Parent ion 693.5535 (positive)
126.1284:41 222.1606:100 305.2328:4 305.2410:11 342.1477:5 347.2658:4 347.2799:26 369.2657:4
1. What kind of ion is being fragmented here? [2M+H]+
2. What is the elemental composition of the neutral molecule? C20H34N4O
3. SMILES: CC(C)CCn1ncc(NC(=O)N2CCCC2C2CCC2)c1C(C)C
4. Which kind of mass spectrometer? Bruker timsTOF Pro 2
5. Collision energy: 60 eV
6. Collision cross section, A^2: 266.0
